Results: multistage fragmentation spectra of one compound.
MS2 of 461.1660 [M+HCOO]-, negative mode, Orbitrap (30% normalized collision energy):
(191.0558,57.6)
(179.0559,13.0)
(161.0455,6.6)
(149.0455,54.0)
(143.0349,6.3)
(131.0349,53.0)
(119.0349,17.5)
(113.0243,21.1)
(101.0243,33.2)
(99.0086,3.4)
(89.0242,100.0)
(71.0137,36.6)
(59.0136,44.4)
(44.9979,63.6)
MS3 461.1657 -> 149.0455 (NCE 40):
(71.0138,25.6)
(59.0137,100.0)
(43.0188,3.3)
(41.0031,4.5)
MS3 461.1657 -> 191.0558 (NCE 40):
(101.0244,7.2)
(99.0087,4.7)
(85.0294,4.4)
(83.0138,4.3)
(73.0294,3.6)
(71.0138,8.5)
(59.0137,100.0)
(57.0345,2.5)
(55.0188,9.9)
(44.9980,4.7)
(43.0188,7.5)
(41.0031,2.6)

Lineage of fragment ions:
C20H29O12- -(C15H20O7)-> C5H9O5-
C20H29O12- -(C13H18O6)-> C7H11O6-
{"formula": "C19H28O10", "smiles": "OC1COC(OCC2OC(OCCc3ccccc3)C(O)C(O)C2O)C(O)C1O", "name": "2-Phenylethyl beta-primeveroside", "reported_from": "Rhodiola sacra, Rhodiola chrysanthemifolia, among others"}
